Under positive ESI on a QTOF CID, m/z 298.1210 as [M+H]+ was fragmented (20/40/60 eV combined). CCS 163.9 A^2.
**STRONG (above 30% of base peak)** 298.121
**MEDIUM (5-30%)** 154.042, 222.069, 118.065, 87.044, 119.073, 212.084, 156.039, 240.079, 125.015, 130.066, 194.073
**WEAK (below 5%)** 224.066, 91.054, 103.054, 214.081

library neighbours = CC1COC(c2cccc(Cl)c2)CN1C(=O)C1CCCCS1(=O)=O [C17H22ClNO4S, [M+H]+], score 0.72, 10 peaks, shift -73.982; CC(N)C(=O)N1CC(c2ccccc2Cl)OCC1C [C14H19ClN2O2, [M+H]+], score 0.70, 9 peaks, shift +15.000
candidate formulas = C15H20ClNO3 (+1.9 ppm), C8H16F5N3O3 (+8.6 ppm), C10H17F6NO2 (-8.8 ppm); 31 CHNOPSFCl formulas within 10 ppm
formula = C15H20ClNO3
fragments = 222.069 C12H13ClNO+, 154.042 C8H9ClN+, 118.065 C8H8N+
diagnostic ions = 125.015 = chlorobenzyl, 91.054 = benzyl/tropylium
smiles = Clc1ccccc1C1CN(CCCC(=O)O)C(C)CO1
